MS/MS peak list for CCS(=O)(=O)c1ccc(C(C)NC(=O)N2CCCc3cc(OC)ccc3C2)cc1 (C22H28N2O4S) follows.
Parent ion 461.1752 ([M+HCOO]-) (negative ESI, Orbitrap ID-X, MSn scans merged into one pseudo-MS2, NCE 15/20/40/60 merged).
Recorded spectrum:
44.998 ; intensité 100,
169.033 ; intensité 20 C8H9O2S-,
238.054 ; intensité 14 C11H12NO3S-,
323.142 ; intensité 3,
415.170 ; intensité 20 C22H27N2O4S-
